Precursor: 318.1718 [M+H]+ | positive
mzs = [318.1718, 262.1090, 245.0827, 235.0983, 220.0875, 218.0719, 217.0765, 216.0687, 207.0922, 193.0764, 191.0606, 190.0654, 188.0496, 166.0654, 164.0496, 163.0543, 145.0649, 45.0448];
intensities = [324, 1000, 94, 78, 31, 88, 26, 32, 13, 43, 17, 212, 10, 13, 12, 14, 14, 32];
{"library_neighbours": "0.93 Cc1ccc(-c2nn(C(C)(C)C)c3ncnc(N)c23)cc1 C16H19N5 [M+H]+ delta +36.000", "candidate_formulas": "C19H19N5 (+1.5 ppm), C16H20FN5O (-2.1 ppm), C15H24FNO5 (+2.1 ppm), C13H26F3NO2S (+2.8 ppm); 13 CHNOPSFCl formulas within 5 ppm", "formula": "C19H19N5", "class": "Benzenoids > Naphthalenes", "smiles": "c1(N)ncnc2c1c(-c1cccc3ccccc13)nn2C(C)(C)C", "instrument": "Orbitrap ID-X, MSn scans merged into one pseudo-MS2", "collision_energy": "NCE 20/30/40/45/60 merged"}
